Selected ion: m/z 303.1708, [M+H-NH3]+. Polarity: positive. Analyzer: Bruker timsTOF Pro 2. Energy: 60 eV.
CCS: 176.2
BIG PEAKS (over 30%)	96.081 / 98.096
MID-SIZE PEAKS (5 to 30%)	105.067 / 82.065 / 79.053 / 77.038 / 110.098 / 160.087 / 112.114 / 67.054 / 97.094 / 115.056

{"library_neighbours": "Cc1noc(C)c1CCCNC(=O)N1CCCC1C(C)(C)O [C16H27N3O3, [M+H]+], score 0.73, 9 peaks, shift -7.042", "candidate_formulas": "C17H25N3O3 (+1.5 ppm), C14H26FN3O4 (-2.1 ppm), C15H30NO4P (-3.7 ppm), C12H25F4N3O2 (+5.6 ppm), C17H25F4N (-7.0 ppm); 17 CHNOPSFCl formulas within 10 ppm", "formula": "C17H25N3O3", "fragments": "115.056 C9H7+, 112.114 C7H14N+, 110.098 C7H12N+, 98.096 C6H12N+, 96.081 C6H10N+, 82.065 C5H8N+, 77.038 C6H5+, 67.054 C5H7+", "smiles": "c1(C)ccc(C)cc1OC1CCN(CCC(=O)NC(N)=O)CC1"}
